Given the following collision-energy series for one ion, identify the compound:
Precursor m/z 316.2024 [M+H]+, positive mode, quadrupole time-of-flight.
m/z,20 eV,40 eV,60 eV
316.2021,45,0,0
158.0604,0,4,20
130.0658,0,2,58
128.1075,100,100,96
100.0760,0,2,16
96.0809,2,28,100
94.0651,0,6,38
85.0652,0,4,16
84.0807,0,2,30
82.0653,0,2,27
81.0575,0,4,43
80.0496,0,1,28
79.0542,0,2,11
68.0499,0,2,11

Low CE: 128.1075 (C7H14NO+) most intense. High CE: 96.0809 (C6H10N+) most intense.
FORMULA	C18H25N3O2
SMILES	COC1CC(CN(C)Cc2cc3ccccc3[nH]c2=O)N(C)C1
